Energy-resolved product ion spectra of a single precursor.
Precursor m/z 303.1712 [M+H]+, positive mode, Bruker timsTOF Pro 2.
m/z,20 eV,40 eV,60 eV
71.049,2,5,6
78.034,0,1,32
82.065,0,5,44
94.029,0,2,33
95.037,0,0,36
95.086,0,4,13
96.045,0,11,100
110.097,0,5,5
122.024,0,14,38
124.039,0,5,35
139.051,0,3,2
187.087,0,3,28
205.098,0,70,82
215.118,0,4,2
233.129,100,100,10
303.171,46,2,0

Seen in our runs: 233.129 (C13H17N2O2+) tops the low-energy scan, 96.045 (C5H6NO+) tops the high-energy scan.
{"fragments": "233.129 C13H17N2O2+, 205.098 C11H13N2O2+, 187.087 C11H11N2O+, 124.039 C6H6NO2+, 122.024 C6H4NO2+, 96.045 C5H6NO+, 95.086 C7H11+, 95.037 C5H5NO+", "formula": "C17H22N2O3", "smiles": "O=C(c1ccnc(OC2CCOC2)c1)N1CCC2(CCC2)C1"}
